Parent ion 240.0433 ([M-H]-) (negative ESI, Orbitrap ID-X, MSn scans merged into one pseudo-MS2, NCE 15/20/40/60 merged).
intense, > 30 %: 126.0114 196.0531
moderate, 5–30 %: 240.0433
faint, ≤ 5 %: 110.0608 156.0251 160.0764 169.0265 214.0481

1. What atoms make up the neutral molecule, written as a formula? C11H12ClNO3
2. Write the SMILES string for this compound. CC(C)C(=O)Nc1ccc(Cl)c(C(=O)O)c1
